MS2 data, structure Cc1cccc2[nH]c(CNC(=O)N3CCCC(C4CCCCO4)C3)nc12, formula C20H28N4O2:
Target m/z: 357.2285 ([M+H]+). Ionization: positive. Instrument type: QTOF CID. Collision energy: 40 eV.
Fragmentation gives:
[145.0764, 999] (C9H9N2+); [188.0824, 656] (C10H10N3O+); [170.1544, 576] (C10H20NO+); [151.1124, 29] (C10H15O+)
